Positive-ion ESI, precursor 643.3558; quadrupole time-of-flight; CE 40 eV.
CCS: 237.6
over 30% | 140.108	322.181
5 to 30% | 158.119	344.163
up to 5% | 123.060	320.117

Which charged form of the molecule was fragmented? [2M+H]+. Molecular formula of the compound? C18H24FNO3. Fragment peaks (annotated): 322.181 C18H25FNO3+, 158.119 C8H16NO2+, 140.108 C8H14NO+. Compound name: 3-{1-[3-(3-fluorophenyl)butanoyl]piperidin-2-yl}propanoic acid. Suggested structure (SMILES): CC(CC(=O)N1CCCCC1CCC(=O)O)c1cccc(F)c1.
